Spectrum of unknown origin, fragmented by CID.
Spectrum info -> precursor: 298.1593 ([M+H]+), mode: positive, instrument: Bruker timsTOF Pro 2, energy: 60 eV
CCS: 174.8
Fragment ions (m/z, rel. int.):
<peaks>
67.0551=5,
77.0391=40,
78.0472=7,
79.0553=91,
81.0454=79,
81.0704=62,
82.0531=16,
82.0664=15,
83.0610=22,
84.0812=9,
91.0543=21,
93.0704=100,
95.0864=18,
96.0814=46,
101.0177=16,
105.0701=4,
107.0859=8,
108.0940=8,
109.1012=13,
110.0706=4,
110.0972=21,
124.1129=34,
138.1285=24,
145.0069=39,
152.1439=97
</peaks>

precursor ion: C14H24N3O2S+
formula: C14H23N3O2S
groups: sulfonamide, piperidine, imidazole
smiles: Cn1cnc(S(=O)(=O)N2CCC3(CCCCC3)CC2)c1
